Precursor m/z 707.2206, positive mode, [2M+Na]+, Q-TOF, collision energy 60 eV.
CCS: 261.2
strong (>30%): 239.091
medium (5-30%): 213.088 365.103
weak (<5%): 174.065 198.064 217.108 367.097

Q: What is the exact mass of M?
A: 342.1150
Q: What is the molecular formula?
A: C17H18N4O2S
Q: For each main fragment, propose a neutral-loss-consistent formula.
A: 239.091 C11H12N4NaO+; 198.064 C9H9N3NaO+
Q: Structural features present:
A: amide; benzene ring; pyrazole
Q: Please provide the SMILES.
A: Cn1ncc(C(=O)NCCS(=O)c2ccccc2)c1-n1cccc1
